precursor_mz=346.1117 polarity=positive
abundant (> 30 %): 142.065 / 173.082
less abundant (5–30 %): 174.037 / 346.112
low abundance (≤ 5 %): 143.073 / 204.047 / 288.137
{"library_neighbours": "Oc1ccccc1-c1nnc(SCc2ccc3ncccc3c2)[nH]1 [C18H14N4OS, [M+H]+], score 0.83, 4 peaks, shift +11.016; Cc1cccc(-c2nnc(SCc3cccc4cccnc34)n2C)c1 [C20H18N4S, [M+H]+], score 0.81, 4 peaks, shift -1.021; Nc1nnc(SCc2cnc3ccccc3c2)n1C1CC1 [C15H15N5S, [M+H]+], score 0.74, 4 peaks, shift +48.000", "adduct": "[M+H]+", "formula": "C19H15N5S", "precursor_ion": "C19H16N5S+", "fragments": "174.037 C10H8NS+; 173.082 C9H9N4+; 142.065 C10H8N+", "smiles": "Cn1c2ccccc2n2c(SCc3cnc4ccccc4c3)nnc12", "instrument": "Orbitrap ID-X", "collision_energy": "20% (normalized)"}
